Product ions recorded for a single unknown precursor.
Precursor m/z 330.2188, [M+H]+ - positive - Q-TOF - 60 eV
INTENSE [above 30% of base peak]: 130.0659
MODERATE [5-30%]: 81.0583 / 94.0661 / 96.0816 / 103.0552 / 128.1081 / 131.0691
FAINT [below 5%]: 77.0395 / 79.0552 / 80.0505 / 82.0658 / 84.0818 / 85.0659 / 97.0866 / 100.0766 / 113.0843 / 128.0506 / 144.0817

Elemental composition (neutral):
C19H27N3O2
SMILES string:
COC1CC(CN(C)C(=O)CCc2ccc3[nH]ccc3c2)N(C)C1
